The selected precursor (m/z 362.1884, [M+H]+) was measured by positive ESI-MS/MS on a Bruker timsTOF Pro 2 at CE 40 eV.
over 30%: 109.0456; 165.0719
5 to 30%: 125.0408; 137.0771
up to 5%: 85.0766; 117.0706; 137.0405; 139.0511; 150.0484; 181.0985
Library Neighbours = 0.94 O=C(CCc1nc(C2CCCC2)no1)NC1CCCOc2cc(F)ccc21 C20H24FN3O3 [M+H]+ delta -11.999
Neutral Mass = 361.1802
Candidate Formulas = C19H24FN3O3 (+2.6 ppm), C13H25FN7O2P (+5.5 ppm), C24H24FNO (-8.5 ppm); 58 CHNOPSFCl formulas within 10 ppm
Formula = C19H24FN3O3
Diagnostic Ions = 109.0456 = fluorobenzyl
Groups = amide, benzene ring, aryl fluoride
Smiles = CCCc1noc(CCCC(=O)NC2CCCOc3cc(F)ccc32)n1
